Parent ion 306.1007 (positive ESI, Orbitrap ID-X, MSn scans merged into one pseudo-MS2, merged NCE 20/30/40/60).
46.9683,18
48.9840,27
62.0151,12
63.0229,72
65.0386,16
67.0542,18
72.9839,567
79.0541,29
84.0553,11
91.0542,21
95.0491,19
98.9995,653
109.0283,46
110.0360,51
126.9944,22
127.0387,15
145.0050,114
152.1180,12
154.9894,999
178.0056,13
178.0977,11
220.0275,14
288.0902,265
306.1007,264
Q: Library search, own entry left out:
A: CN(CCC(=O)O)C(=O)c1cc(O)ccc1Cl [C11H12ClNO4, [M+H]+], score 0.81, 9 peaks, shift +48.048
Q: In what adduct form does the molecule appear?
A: [M+H]+
Q: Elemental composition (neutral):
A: C15H16ClN3O2
Q: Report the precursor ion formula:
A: C15H17ClN3O2+
Q: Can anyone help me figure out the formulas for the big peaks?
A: 288.0902 C15H15ClN3O+, 154.9894 C7H4ClO2+, 98.9995 C5H4Cl+, 63.0229 C5H3+
Q: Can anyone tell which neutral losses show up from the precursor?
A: H2O (water) to 288.0902
Q: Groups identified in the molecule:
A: amide; phenol; benzene ring; pyrazole; aryl chloride
Q: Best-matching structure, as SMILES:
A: O=C(Nc1cc(C2CCCC2)[nH]n1)c1cc(O)ccc1Cl
